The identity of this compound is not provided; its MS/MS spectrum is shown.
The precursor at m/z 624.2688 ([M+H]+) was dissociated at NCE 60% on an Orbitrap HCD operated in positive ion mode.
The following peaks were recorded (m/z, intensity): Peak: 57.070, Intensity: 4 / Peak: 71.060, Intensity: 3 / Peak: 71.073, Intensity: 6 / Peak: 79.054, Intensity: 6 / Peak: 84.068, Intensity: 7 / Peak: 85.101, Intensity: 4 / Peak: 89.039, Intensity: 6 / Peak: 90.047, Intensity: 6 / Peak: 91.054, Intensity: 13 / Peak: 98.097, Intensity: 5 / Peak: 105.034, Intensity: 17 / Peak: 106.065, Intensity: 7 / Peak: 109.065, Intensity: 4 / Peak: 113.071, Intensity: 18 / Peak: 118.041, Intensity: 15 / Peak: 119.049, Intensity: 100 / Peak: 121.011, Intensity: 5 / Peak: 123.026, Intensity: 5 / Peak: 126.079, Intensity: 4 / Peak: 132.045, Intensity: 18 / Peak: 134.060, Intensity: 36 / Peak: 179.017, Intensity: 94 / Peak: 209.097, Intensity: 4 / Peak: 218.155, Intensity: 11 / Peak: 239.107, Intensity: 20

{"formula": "C32H41N5O4S2", "smiles": "COc1cc(C)c(Sc2cnc(NC(=O)c3ccc(CNC(C)C(C)(C)C)cc3)s2)cc1C(=O)N1CCN(C(C)=O)CC1"}
